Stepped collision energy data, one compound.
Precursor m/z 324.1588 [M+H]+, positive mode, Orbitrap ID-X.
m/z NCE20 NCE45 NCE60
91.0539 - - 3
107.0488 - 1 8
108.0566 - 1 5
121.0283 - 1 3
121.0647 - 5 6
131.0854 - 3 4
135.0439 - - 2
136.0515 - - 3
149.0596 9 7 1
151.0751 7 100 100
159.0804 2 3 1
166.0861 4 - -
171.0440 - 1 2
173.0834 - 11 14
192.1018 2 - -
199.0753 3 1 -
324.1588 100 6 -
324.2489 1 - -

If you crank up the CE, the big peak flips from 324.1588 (C20H22NO3+) to 151.0751 (C9H11O2+).
- Fragment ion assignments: 173.0834 C11H11NO+; 151.0751 C9H11O2+
- Neutral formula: C20H21NO3
- Output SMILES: COc1ccc(CCc2cc(=O)c3ccccc3n2C)cc1OC
